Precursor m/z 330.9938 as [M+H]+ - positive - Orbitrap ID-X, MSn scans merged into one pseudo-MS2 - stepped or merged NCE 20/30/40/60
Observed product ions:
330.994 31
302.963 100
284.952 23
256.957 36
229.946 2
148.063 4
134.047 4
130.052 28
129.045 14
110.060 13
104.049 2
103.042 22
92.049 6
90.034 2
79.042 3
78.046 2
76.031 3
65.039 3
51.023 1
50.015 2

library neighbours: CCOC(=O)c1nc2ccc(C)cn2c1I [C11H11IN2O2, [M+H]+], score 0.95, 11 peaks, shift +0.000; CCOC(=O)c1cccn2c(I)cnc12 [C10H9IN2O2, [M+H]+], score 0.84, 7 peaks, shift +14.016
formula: C11H11IN2O2
fragments: 302.963 C9H8IN2O2+; 284.952 C9H6IN2O+; 256.957 C8H6IN2+; 148.063 C8H8N2O+; 130.052 C8H6N2+; 129.045 C8H5N2+
smiles: c1(C)ccn2c(I)c(C(=O)OCC)nc2c1
